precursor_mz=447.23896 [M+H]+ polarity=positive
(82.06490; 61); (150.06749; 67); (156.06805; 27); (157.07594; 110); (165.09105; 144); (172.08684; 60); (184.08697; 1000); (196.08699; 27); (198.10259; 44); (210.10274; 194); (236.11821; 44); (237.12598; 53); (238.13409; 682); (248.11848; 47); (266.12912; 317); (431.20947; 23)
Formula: C26H30N4O3
Fragments: 266.12912 C16H16N3O+; 238.13409 C15H16N3+; 210.10274 C13H12N3+; 184.08697 C11H10N3+; 165.09105 C10H13O2+
Groups: amide, methoxy, benzene ring, piperidine
Smiles: COc1ccc(CCNC(=O)C2CCN(c3ccc(-c4ccccc4)nn3)CC2)cc1OC
Instrument: Orbitrap ID-X
Collision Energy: 60% (normalized)
